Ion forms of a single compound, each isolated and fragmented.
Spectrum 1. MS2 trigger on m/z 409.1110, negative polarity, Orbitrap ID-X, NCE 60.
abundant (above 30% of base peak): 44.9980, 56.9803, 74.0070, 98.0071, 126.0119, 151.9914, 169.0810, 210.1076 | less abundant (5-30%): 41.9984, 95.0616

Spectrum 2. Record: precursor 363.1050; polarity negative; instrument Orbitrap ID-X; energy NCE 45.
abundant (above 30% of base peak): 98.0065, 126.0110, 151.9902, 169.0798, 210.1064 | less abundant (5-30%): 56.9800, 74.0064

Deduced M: 364.1128 from 409.1110 as [M+HCOO]-; 364.1123 from 363.1050 as [M-H]-.
MolecularFormula: C17H21ClN4OS
Major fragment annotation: from the [M+HCOO]- precursor, 210.1076 C10H16N3S-, 169.0810 C8H13N2S-, 151.9914 C7H3ClNO-, 126.0119 C6H5ClN-, 98.0071 C4H4NS-
Please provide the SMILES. Cc1nc(CN2CCCN(C(=O)Nc3cccc(Cl)c3)CC2)cs1
